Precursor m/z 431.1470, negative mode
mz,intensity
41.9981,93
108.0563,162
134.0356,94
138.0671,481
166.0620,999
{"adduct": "[M-H]-", "neutral_mass": "432.1546", "formula": "C22H20N6O4", "diagnostic_ions": "41.9981 = cyanate", "rdbe": "16", "smiles": "Cc1cnc(NC(=O)c2cc(Oc3cnc(C(=O)N(C)C)nc3)c3cc(C)oc3c2)cn1", "instrument": "Orbitrap ID-X", "collision_energy": "NCE 45%"}
